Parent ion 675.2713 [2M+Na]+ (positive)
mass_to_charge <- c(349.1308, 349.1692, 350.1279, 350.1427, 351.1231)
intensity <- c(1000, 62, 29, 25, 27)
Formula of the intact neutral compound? C14H22N4O3S
Instrument: Bruker timsTOF Pro 2
Collision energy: 20 eV
